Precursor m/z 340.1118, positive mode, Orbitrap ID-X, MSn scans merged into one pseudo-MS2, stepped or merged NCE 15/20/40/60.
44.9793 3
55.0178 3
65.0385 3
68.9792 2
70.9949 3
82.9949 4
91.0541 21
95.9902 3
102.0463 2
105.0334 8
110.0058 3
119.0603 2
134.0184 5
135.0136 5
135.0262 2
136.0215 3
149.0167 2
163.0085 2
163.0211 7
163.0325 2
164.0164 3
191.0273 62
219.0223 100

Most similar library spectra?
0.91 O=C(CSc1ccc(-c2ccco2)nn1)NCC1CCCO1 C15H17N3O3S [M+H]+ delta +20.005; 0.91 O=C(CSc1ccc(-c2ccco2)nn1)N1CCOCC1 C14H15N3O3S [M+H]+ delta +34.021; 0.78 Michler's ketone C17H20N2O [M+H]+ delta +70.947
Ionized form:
[M+H]+
Which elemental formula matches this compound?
C18H17N3O2S
Write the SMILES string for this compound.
Cc1cc(C)cc(NC(=O)CSc2ccc(-c3ccco3)nn2)c1
